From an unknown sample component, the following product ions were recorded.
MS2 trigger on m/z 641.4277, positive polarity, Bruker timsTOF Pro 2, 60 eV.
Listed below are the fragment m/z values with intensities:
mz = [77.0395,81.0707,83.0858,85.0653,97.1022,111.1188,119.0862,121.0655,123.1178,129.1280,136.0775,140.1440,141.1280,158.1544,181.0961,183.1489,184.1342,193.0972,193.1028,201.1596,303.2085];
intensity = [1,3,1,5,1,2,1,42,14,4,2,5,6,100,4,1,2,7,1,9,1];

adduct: [2M+H]+
formula: C18H28N2O3
smiles: CC(NC(=O)NCC1CCOC1C(C)(C)C)c1cccc(O)c1
